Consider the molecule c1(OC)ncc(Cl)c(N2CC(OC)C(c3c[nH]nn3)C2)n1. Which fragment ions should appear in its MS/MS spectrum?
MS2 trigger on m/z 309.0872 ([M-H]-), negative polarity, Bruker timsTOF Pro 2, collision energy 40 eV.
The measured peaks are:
158.011	100 "C5H5ClN3O-"
197.047	93
123.043	53
138.067	34 "C6H8N3O-"
106.044	33
105.045	31 "C6H5N2-"
118.041	31 "C6H4N3-"
222.044	27
167.999	25
142.039	25
171.046	22
107.013	19
107.016	19
171.042	18
277.058	16 "C11H10ClN6O-"
233.024	14
Collision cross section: 174.8
